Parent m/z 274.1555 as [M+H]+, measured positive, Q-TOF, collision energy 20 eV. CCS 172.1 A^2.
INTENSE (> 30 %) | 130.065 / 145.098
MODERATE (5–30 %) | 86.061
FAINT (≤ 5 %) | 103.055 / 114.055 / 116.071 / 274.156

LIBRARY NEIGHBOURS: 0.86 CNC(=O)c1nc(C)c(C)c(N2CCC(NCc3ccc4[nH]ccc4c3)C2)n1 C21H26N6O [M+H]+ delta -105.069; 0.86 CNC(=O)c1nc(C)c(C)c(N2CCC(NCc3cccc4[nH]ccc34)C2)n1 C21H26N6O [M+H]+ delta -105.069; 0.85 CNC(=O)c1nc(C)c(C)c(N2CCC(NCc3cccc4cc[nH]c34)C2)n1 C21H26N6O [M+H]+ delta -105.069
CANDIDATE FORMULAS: C15H19N3O2 (+1.8 ppm), C12H20FN3O3 (-2.4 ppm), C13H24NO3P (-4.2 ppm), C10H19F4N3O (+6.6 ppm), C8H16FN9O (+7.5 ppm); 12 CHNOPSFCl formulas within 10 ppm
FORMULA: C15H19N3O2
FRAGMENTS: 145.098 C6H13N2O2+; 130.065 C9H8N+; 114.055 C5H8NO2+; 86.061 C4H8NO+
SMILES: CNC(=O)C1CN(C(C)c2cccc(C#N)c2)CCO1
